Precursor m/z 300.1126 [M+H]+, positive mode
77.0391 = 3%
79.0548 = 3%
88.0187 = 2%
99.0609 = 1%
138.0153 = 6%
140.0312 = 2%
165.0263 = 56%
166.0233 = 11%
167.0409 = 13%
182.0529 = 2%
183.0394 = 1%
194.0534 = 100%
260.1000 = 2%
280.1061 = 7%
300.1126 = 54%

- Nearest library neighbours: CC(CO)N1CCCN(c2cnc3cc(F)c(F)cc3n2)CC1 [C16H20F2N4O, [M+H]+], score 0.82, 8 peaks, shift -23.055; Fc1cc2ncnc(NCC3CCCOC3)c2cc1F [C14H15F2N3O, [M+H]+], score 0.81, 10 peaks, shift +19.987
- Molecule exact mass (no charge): 299.1046
- Candidate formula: C14H13F4N3
- Peak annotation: 194.0534 C9H6F2N3+; 167.0409 C8H5F2N2+; 165.0263 C8H3F2N2+
- Give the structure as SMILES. Fc1cc2ncc(NCC3CCCC3(F)F)nc2cc1F
- Which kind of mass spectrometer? Bruker timsTOF Pro 2
- Energy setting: stepped 20/40/60 eV
- CCS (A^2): 161.2
